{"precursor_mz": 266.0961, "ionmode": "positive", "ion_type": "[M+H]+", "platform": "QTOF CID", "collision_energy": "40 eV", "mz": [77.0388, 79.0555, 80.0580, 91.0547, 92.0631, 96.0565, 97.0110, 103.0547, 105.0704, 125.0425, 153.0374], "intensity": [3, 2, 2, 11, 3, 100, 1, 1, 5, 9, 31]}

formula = C12H15N3O2S
smiles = Cc1ccc(S(=O)(=O)Cc2cnn(C)n2)cc1C
name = 4-[(3,4-dimethylbenzenesulfonyl)methyl]-2-methyl-2H-1,2,3-triazole
